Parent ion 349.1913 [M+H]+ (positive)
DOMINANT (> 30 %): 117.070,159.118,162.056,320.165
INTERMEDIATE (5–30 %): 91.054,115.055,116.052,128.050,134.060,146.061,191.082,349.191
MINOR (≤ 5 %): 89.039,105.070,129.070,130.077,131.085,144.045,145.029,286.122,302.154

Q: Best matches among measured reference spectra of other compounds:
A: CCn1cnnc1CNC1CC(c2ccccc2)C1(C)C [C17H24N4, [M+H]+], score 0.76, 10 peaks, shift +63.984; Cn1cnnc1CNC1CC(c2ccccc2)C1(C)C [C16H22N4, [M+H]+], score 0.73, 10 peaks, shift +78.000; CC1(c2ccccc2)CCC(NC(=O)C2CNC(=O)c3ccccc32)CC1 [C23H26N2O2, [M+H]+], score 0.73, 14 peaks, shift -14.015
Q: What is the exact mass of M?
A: 348.1838
Q: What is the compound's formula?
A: C22H24N2O2
Q: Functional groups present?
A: amide, lactam, benzene ring
Q: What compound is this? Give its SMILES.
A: CC1(CNC(=O)C2CNC(=O)c3ccccc32)CCCc2ccccc21
Q: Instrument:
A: Bruker timsTOF Pro 2
Q: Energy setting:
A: stepped 20/40/60 eV
Q: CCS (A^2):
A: 175.2
